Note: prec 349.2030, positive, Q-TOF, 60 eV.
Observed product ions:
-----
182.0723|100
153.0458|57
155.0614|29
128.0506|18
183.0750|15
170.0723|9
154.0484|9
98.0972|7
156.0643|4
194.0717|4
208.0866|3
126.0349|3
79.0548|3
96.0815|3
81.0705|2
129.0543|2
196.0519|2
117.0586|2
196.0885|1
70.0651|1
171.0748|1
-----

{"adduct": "[M+H]+", "candidate_formulas": "C21H24N4O (+2.0 ppm), C19H29N2O2P (-2.7 ppm), C13H28F4N4S (-3.9 ppm), C15H29ClN4O3 (+8.3 ppm), C15H28F4O4 (+9.6 ppm); 34 CHNOPSFCl formulas within 10 ppm", "formula": "C21H24N4O", "fragments": "182.0723 C11H8N3+; 155.0614 C10H7N2+; 153.0458 C10H5N2+", "rdbe": "12", "groups": "amide; nitrile; benzene ring; pyridine; piperidine", "smiles": "N#Cc1cc2ccccc2nc1NCC1CCCN(C(=O)CC2CC2)C1"}
